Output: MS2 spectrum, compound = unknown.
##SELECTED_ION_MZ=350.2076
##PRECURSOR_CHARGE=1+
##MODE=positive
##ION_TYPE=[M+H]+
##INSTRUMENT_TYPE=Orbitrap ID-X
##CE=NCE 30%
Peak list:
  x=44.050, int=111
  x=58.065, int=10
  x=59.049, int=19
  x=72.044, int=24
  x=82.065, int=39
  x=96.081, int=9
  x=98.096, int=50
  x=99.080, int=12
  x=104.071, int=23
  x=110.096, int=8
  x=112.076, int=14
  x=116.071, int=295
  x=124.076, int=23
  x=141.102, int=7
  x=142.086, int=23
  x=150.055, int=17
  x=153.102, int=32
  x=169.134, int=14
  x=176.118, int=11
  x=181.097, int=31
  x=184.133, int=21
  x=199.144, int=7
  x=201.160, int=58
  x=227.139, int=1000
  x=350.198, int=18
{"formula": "C18H27N3O4", "smiles": "CCOCC(=O)NCC1CCN(C(=O)Nc2ccccc2OC)CC1"}
